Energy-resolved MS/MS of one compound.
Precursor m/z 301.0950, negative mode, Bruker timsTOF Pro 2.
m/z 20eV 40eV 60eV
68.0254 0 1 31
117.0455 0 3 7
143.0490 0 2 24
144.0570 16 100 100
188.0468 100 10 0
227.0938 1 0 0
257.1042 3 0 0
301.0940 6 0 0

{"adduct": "[M-H]-", "fragments": "144.0570 C8H6N3-; 68.0254 C2H2N3-", "formula": "C14H14N4O4", "smiles": "C(=O)(c1ccc(-n2cncn2)cc1)N1CCOCC1C(=O)O"}
